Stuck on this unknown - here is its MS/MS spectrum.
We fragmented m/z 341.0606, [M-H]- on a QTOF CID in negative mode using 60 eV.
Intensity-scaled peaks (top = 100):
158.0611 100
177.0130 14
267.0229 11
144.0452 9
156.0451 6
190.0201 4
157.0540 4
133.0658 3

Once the [M-H]- adduct is accounted for, M = 341.0606 + 1.0073 = 342.0679 Da.
Accurate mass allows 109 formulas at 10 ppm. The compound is C17H14N2O4S (+1.3 ppm, 12 rings plus double bonds).
Fragment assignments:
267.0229 C14H7N2O2S-, loss of C3H6O2 (methyl acetate or propionic acid)
177.0130 C8H5N2OS-, loss of C9H8O3
For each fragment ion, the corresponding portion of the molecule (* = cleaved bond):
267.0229 *Oc1ccc(C=C(*)c2nc3sccc3c(=O)[nH]2)cc1
177.0130 *C=C(*)c1nc2sccc2c(=O)[nH]1
The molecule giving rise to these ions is CC(=Cc1ccc(OCC(=O)O)cc1)c1nc2sccc2c(=O)[nH]1 (C17H14N2O4S).
